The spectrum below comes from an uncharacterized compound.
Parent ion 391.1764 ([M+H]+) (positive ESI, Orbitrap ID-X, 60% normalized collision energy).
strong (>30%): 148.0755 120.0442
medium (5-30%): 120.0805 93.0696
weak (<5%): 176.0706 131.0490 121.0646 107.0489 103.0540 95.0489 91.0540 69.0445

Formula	C22H22N4O3
Smiles	CC1Oc2ccccc2N(CC(=O)NCc2ccccc2Cn2ccnc2)C1=O
